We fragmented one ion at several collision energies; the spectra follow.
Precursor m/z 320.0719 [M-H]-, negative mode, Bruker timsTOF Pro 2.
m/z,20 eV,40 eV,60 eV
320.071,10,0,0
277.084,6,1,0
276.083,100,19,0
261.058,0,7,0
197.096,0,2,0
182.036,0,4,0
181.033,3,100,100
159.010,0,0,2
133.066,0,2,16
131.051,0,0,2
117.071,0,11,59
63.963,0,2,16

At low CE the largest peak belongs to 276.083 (C13H14N3O2S-); by high CE, 181.033 (C9H9O2S-) is largest.
MS2 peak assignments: 276.083 C13H14N3O2S-; 181.033 C9H9O2S-; 117.071 C9H9-; 63.963 O2S-. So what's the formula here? C14H15N3O4S. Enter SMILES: Cn1ncc(NS(=O)(=O)c2ccc3c(c2)CCC3)c1C(=O)O.
